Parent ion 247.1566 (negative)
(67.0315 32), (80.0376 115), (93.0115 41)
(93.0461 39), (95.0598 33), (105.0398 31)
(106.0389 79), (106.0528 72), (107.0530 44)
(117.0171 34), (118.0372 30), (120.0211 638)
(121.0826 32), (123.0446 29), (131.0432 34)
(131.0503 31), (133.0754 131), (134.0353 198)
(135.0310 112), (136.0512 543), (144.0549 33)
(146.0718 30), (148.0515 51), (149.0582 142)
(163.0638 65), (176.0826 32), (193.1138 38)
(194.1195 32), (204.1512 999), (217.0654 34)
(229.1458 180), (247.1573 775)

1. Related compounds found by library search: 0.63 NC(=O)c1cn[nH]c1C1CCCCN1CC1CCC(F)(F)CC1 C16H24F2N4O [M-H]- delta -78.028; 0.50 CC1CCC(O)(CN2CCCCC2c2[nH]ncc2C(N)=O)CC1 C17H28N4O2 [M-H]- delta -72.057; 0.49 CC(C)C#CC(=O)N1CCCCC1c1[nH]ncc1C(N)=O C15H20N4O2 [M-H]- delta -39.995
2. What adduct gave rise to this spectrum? [M-H]-
3. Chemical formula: C13H20N4O
4. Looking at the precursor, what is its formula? C13H19N4O-
5. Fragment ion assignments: 229.1458 C13H17N4-, 204.1512 C12H18N3-, 136.0512 C6H6N3O-, 134.0353 C6H4N3O-, 120.0211 C5H2N3O-
6. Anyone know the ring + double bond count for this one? 6
7. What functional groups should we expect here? amide; tertiary amine; piperidine; pyrazole
8. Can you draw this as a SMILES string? c1n[nH]c(C2CCCCN2CC2CC2)c1C(N)=O
9. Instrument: Bruker timsTOF Pro 2
10. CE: 40 eV
11. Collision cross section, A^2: 161.1
